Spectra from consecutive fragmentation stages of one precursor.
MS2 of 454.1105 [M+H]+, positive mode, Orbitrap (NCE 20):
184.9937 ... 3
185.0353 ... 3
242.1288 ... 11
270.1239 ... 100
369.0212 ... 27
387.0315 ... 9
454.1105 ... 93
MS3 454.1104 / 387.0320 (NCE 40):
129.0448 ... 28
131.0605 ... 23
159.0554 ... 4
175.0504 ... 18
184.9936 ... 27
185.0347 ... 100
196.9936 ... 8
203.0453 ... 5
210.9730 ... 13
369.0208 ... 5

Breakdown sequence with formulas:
C22H21ClN5O2S+, minus C2H11O2 gives C20H10ClN5S+
What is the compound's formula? C22H20ClN5O2S
Into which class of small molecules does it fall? Benzopyrazoles / Indazoles
Known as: N~1~-(6-CHLORO-1,3-BENZOTHIAZOL-2-YL)-2-[3-(PIPERIDINOCARBONYL)-1H-INDAZOL-1-YL]ACETAMIDE
Any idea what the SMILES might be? O=C(Cn1nc(C(=O)N2CCCCC2)c2ccccc21)Nc1nc2ccc(Cl)cc2s1
